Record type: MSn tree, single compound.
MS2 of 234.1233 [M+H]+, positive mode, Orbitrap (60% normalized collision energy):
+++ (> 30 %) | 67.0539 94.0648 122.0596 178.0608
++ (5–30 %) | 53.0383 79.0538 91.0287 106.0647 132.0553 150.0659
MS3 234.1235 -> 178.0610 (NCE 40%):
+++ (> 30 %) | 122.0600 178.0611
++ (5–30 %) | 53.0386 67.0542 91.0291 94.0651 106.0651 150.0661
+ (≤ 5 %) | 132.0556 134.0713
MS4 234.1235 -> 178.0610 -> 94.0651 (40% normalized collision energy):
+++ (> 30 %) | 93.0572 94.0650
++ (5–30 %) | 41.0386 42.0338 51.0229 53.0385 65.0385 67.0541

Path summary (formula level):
C12H16N3O2+ -(C4H8)-> C8H8N3O2+
formula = C12H15N3O2
smiles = CCC(C)n1ncc2c(C(=O)O)cc(C)nc21
